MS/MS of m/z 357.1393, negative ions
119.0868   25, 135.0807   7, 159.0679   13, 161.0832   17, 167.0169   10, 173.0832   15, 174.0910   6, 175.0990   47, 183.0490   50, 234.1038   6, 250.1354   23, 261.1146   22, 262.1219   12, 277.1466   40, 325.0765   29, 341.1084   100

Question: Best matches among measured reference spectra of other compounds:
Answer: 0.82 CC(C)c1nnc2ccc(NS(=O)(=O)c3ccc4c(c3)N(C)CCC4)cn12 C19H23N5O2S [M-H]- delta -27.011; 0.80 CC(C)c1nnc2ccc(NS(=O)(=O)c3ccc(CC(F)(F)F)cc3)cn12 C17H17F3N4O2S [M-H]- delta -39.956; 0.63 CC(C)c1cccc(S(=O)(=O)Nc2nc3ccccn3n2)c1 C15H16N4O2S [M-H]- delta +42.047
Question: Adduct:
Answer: [M-H]-
Question: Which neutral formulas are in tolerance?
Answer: C12H21F3N4O5 (+0.5 ppm), C18H22N4O2S (+0.6 ppm), C12H24F2N4O4S (-5.7 ppm), C15H24Cl2N6 (+7.3 ppm), C16H21F3N4S (+7.5 ppm); 75 CHNOPSFCl formulas within 10 ppm
Question: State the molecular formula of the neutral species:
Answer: C18H22N4O2S
Question: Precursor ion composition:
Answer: C18H21N4O2S-
Question: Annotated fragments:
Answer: 341.1084 C17H17N4O2S-; 183.0490 C9H11O2S-; 175.0990 C9H11N4-; 173.0832 C9H9N4-; 167.0169 C8H7O2S-; 161.0832 C8H9N4-; 159.0679 C8H7N4-; 119.0868 C9H11-
Question: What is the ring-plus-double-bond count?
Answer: 10
Question: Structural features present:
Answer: sulfonamide, benzene ring, pyridine
Question: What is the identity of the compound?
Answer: 4-(propan-2-yl)-N-[3-(propan-2-yl)-[1,2,4]triazolo[4,3-a]pyridin-6-yl]benzene-1-sulfonamide
Question: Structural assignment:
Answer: CC(C)c1ccc(S(=O)(=O)Nc2ccc3nnc(C(C)C)n3c2)cc1
Question: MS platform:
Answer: Bruker timsTOF Pro 2
Question: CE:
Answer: 60 eV
Question: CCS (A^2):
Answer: 189.3
